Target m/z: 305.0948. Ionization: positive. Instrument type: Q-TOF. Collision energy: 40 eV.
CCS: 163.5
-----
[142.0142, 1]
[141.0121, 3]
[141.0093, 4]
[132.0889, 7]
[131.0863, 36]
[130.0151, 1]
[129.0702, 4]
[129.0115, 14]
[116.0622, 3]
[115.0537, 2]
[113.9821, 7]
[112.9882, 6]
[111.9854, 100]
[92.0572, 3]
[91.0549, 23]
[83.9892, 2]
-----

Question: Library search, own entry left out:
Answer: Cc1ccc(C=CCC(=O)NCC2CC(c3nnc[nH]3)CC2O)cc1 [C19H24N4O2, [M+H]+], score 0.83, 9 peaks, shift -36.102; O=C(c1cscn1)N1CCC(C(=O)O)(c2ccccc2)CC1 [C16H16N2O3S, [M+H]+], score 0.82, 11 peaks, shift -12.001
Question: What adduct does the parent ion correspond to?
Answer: [M+H]+
Question: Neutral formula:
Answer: C15H16N2O3S
Question: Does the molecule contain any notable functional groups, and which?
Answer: carboxylic acid, amide, benzene ring, thiazole
Question: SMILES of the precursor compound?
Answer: n1cscc1C(=O)NCC(CC)(C(=O)O)c1ccccc1
